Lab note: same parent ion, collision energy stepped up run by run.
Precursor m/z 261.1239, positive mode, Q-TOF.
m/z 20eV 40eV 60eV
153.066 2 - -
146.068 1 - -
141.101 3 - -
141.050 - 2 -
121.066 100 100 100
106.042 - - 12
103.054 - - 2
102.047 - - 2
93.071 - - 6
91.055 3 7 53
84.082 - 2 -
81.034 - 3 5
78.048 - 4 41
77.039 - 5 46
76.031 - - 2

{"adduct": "[M+H]+", "fragments": "121.066 C8H9O+, 106.042 C7H6O+, 91.055 C7H7+, 78.048 C6H6+, 77.039 C6H5+", "formula": "C14H16N2O3", "smiles": "COc1ccc(CNC(=O)NCc2ccco2)cc1"}
